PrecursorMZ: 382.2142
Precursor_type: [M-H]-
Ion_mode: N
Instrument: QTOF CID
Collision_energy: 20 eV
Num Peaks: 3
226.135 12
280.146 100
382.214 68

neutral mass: 383.2209
candidate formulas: C16H35Cl2N5O (-1.0 ppm), C19H30FN3O4 (-1.5 ppm), C22H29N3O3 (+1.5 ppm), C20H28F3N3O (+7.9 ppm), C18H25N9O (+8.5 ppm); 48 CHNOPSFCl formulas within 10 ppm
formula: C22H29N3O3
fragments: 280.146 C17H18N3O-, 226.135 C14H16N3-
rdbe: 10
smiles: O=C(CCOC1CCOCC1)N1CCCCC1c1nc(-c2ccccc2)c[nH]1
